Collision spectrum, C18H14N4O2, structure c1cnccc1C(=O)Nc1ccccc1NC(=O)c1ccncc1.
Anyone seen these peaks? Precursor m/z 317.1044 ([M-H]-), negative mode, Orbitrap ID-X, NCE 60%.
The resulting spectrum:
41.998 22 CNO-
44.998 7
78.034 6 C5H4N-
103.029 5 C6H3N2-
116.013 6 C7H2NO-
133.040 20 C7H5N2O-
145.040 3 C8H5N2O-
159.019 100 C8H3N2O2-
195.055 55 C12H7N2O-
210.066 6 C12H8N3O-
211.074 22 C12H9N3O-
238.061 89 C13H8N3O2-
